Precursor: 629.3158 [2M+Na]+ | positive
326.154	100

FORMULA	C18H22FNO2
INSTRUMENT	Bruker timsTOF Pro 2
COLLISION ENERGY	20/40/60 eV combined
CCS	264.2
